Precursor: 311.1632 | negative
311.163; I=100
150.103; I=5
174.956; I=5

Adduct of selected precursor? [M-H]-
What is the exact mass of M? 312.1699
Based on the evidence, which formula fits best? C16H20N6O
Peak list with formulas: 150.103 C8H12N3-
Annotation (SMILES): COc1ccc2[nH]c(CN3CCC(c4ncc[nH]4)CC3)nc2n1
Instrument: Orbitrap ID-X
Energy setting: NCE 20%
